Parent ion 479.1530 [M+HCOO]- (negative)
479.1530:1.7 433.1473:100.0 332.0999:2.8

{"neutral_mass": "434.1566", "formula": "C21H21F3N4O3", "groups": "amide; alcohol; aniline nitrogen; benzene ring; trifluoromethyl", "smiles": "Cc1nc2ccc(NCc3cccc(C(F)(F)F)c3)cc2n(CCNC(=O)CO)c1=O", "instrument": "Orbitrap ID-X", "collision_energy": "NCE 15"}
